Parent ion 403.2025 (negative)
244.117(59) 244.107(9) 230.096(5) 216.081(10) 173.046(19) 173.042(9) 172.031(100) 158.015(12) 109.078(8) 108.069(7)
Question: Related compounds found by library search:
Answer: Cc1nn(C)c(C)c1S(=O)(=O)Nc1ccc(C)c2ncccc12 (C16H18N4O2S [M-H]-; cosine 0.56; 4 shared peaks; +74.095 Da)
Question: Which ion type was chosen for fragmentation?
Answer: [M+HCOO]-
Question: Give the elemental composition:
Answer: C16H30N4O3S
Question: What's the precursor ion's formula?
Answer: C17H31N4O5S-
Question: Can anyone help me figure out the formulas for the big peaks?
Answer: 216.081 C8H14N3O2S-, 172.031 C6H8N2O2S-, 109.078 C6H9N2-
Question: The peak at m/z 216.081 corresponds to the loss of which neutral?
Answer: C9H17NO3
Question: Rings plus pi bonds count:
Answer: 4
Question: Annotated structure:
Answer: CCN(CC)S(=O)(=O)c1c(C)nn(CC(=O)NC(C)(C)CC)c1C
Question: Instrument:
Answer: Bruker timsTOF Pro 2
Question: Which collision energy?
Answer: 40 eV
Question: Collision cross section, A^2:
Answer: 196.9
